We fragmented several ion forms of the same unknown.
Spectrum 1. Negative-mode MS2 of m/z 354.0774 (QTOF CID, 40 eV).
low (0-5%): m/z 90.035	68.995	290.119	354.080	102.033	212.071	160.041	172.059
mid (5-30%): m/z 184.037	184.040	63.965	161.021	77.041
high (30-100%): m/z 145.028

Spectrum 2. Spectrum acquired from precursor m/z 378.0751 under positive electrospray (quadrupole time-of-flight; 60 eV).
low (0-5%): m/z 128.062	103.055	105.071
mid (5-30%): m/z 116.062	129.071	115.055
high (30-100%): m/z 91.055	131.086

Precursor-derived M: 355.0847 from 354.0774 as [M-H]-; 355.0859 from 378.0751 as [M+Na]+.
- Identify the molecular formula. C17H16F3NO2S
- Annotate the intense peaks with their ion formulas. from the [M-H]- precursor, 145.028 C7H4F3-
- Which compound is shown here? N-[cyclopropyl(phenyl)methyl]-2-(trifluoromethyl)benzene-1-sulfonamide
- Any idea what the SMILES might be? c1cccc(S(=O)(=O)NC(c2ccccc2)C2CC2)c1C(F)(F)F
